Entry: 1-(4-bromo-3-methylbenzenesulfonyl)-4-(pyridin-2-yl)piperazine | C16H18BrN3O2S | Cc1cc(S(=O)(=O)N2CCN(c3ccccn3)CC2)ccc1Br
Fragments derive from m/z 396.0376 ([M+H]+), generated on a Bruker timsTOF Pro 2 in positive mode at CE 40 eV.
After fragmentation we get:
weak, below 5%: 119.061 [C7H7N2+], 396.038 [C16H19BrN3O2S+], 133.077 [C8H9N2+], 94.054 [C5H6N2+], 162.103 [C9H12N3+], 120.069 [C7H8N2+]. medium, 5-30%: 107.061 [C6H7N2+], 121.077 [C7H9N2+], 78.034 [C5H4N+], 108.069 [C6H8N2+]. strong, above 30% of base peak: 95.061 [C5H7N2+].
